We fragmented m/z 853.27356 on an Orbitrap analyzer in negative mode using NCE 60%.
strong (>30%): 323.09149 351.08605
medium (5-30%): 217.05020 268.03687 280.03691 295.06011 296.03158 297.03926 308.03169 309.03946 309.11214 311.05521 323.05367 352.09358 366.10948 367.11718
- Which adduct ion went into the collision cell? [M+HCOO]-
- Mass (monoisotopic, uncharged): 808.2790
- Composition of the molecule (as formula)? C38H48O19
- Fragment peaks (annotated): 367.11718 C21H19O6-; 366.10948 C21H18O6-
- Biosynthetic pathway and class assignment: Shikimates and Phenylpropanoids; Flavonoids; Flavonols
- SMILES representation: OC1C(C)OC(Oc2c(-c3ccc(OC)cc3)oc3c(CC=C(C)C)c(OC4OC(CO)C(O)C(O)C4O)cc(O)c3c2=O)C(OC2OCC(O)C(O)C2O)C1O
- What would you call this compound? Epimedin B
- Give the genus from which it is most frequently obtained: Epimedium
